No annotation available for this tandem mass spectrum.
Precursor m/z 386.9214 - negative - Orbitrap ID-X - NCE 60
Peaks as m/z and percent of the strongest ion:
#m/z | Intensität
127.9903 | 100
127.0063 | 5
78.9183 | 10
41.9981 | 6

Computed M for [M-H]-: 386.9214 + 1.0073 = 387.9287
Elemental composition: C13H10BrClN2O3S, +0.7 ppm, RDBE 9.
Given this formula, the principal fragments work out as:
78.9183 Br-, loss of C13H9ClN2O3S; bromide
41.9981 CNO-, loss of C12H9BrClNO2S; cyanate
The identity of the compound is O=C(Cc1ccc(Br)cc1)NS(=O)(=O)c1ccc(Cl)cn1, formula C13H10BrClN2O3S.
